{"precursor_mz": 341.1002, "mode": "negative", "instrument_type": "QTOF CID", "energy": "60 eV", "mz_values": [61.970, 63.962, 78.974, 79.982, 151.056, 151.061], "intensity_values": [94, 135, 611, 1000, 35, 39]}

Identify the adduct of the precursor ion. [M-H]-. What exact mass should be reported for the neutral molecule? 342.1072. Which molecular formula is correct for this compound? C15H22N2O3S2. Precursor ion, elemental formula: C15H21N2O3S2-. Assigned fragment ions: 79.982 H2NO2S-, 78.974 HNO2S-, 63.962 O2S-. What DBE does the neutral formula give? 6. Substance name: 1-(6-methyl-4,5,6,7-tetrahydro-1-benzothiophene-3-carbonyl)piperidine-4-sulfonamide. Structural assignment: N1(C(=O)c2csc3c2CCC(C)C3)CCC(S(N)(=O)=O)CC1.
